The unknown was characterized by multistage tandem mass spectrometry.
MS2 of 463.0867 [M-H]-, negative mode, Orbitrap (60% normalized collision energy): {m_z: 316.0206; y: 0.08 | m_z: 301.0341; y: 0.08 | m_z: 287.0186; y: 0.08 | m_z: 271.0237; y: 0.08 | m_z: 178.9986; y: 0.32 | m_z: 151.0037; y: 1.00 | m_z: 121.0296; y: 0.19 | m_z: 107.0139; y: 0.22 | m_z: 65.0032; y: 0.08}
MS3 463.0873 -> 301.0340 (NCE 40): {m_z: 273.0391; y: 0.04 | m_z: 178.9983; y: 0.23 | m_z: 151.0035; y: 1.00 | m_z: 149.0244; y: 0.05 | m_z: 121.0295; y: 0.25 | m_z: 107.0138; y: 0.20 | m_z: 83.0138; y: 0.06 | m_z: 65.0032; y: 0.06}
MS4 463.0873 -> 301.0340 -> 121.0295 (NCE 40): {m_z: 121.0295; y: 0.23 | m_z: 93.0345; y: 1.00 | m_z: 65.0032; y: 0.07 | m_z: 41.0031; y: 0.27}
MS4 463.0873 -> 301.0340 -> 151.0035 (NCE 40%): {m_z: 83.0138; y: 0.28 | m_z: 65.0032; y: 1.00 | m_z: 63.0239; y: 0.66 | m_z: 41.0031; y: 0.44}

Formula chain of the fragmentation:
C21H19O12- -(C6H10O5)-> C15H9O7- -(C8H4O5)-> C7H5O2-
Determine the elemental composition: C21H20O12. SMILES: O=c1c(O)c(-c2ccc(O)c(OC3OC(CO)C(O)C(O)C3O)c2)oc2cc(O)cc(O)c12. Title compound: quercetin-3'-glucoside. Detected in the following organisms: Gossypium hirsutum, Gossypium arboreum.
